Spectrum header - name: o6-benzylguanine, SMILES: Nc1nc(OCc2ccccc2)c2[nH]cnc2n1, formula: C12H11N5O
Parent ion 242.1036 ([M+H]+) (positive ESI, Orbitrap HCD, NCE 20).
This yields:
91.0541 100 C7H7+
199.0979 5 C11H11N4+
242.1038 40 C12H12N5O+
